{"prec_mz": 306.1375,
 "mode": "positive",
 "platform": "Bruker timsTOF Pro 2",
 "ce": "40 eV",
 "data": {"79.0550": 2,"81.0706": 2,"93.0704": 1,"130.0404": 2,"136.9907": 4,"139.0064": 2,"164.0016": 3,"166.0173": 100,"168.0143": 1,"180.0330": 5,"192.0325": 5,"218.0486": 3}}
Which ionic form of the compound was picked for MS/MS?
[M+H]+
Neutral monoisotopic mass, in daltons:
305.1295
Formula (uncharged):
C16H20ClN3O
Formula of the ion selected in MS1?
C16H21ClN3O+
rdbe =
8
Name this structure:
5-chloro-6-[4-(oxan-3-yl)piperidin-1-yl]pyridine-3-carbonitrile
Suggested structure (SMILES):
N#Cc1cnc(N2CCC(C3CCCOC3)CC2)c(Cl)c1
